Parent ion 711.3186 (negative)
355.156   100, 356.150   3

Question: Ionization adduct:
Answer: [2M-H]-
Question: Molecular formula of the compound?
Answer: C22H20N4O
Question: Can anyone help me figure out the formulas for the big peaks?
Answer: 355.156 C22H19N4O-
Question: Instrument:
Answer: Bruker timsTOF Pro 2
Question: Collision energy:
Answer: 20 eV
Question: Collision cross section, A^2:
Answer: 265.9
